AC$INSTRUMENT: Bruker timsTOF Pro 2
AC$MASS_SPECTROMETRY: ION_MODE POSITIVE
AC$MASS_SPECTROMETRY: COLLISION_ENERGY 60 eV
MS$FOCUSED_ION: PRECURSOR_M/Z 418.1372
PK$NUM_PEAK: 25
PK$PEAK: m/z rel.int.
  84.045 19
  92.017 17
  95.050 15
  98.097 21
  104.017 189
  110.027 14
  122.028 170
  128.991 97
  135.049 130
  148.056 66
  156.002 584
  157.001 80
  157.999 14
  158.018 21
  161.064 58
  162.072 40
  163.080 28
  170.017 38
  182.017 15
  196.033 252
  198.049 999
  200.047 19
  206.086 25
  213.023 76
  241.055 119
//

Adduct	[M+H]+
Formula	C18H25ClFN3O3S
Smiles	CC1(C)CCN(C(=O)NC2CCN(c3ccc(Cl)c(F)c3)C2)CCS1(=O)=O
Name	N-[1-(4-chloro-3-fluorophenyl)pyrrolidin-3-yl]-7,7-dimethyl-1,1-dioxo-1lambda6,4-thiazepane-4-carboxamide
